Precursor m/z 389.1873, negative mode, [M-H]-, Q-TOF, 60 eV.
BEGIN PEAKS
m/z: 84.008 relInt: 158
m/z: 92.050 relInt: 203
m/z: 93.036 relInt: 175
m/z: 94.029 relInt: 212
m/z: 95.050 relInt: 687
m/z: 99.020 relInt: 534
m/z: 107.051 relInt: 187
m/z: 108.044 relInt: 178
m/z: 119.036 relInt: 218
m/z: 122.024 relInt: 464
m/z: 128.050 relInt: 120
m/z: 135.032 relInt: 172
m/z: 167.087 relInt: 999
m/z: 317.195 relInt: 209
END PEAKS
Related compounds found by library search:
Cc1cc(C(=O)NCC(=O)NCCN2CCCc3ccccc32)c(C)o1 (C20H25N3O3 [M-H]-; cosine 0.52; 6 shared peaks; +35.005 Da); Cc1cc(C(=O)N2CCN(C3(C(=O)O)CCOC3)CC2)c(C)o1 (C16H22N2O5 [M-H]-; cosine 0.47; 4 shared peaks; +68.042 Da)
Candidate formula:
C24H26N2O3
Functional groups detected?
amide; benzene ring; furan
Translate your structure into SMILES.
Cc1cc(C(=O)NCC(=O)NCCC(c2ccccc2)c2ccccc2)c(C)o1
Any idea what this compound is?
2-[(2,5-dimethylfuran-3-yl)formamido]-N-(3,3-diphenylpropyl)acetamide
